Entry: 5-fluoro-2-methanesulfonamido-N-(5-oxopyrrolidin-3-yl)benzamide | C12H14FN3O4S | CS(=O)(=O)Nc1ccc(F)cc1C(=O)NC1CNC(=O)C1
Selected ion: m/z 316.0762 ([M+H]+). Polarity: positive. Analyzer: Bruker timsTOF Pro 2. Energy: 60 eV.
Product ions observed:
(82.021) 6
(83.029) 3
(84.045) 100 = C4H6NO+
(90.034) 4 = C6H4N+
(96.037) 8 = C6H5F+
(109.033) 47
(110.017) 21
(110.040) 36 = C6H5FN+
(122.040) 53 = C7H5FN+
(137.027) 65
(138.035) 46 = C7H5FNO+
(150.034) 8
Ion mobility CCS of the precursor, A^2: 158.8
